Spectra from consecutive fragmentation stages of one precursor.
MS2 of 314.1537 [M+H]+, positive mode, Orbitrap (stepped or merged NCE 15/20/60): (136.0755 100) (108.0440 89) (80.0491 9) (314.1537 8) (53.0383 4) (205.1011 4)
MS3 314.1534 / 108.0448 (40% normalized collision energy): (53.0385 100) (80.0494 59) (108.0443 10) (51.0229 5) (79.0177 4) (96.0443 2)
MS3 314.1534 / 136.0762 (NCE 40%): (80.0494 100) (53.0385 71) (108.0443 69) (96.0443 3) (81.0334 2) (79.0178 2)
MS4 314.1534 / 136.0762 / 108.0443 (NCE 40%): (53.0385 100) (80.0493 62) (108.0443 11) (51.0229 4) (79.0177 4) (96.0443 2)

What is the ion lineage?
C14H24N3O3S+, minus C8H18N2O2S gives C6H6NO+
C14H24N3O3S+, minus C6H14N2O2S gives C8H10NO+, minus C2H4 gives C6H6NO+
Question: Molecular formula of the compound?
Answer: C14H23N3O3S
Question: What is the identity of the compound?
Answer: 1-(ETHANESULFONYL)-4-[(6-ETHOXYPYRIDIN-3-YL)METHYL]PIPERAZINE
Question: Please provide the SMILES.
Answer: CCOc1ccc(CN2CCN(S(=O)(=O)CC)CC2)cn1
